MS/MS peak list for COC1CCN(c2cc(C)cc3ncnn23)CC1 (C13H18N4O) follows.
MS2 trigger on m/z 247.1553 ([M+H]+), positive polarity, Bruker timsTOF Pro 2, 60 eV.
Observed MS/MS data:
HIGH	105.0460 / 107.0613 / 132.0569 [C7H6N3+] / 161.0831 [C8H9N4+]
MID	78.0348 [C5H4N+] / 80.0505 [C5H6N+] / 92.0504 / 94.0662 [C6H8N+] / 106.0411 / 117.0452 [C7H5N2+] / 119.0610 / 120.0566 [C6H6N3+] / 121.0644 / 134.0720 [C7H8N3+] / 147.0802 / 148.0751 / 171.0674 [C9H7N4+] / 172.0754 / 173.0830 [C9H9N4+] / 185.0829 [C10H9N4+]
